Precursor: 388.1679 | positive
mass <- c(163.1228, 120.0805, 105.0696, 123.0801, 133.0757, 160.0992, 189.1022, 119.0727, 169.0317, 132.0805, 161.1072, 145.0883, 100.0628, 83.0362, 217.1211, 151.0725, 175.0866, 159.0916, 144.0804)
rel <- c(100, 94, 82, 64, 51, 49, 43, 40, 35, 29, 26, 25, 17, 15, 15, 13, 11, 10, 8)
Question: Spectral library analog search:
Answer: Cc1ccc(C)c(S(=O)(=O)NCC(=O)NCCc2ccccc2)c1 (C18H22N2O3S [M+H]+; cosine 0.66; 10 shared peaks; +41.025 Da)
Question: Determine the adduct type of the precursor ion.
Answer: [M+H]+
Question: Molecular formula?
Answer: C20H25N3O3S
Question: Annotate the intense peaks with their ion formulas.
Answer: 189.1022 C11H13N2O+; 169.0317 C8H9O2S+; 163.1228 C10H15N2+; 160.0992 C10H12N2+; 133.0757 C8H9N2+; 120.0805 C8H10N+; 119.0727 C8H9N+; 105.0696 C8H9+
Question: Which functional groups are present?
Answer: amide; aniline nitrogen; sulfonamide; benzene ring; piperazine
Question: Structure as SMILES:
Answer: Cc1ccc(C)c(S(=O)(=O)NCC(=O)N2CCN(c3ccccc3)CC2)c1
Question: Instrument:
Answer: Orbitrap ID-X
Question: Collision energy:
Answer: NCE 45
